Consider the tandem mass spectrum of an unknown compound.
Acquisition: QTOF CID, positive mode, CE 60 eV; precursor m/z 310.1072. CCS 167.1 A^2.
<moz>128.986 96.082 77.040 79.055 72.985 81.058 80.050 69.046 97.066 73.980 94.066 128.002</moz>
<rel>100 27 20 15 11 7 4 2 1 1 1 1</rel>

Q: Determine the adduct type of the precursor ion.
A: [M+H]+
Q: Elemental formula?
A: C13H16ClN5O2
Q: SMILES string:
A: O=C(NC1CC(Cn2cccn2)CC1O)c1[nH]ncc1Cl
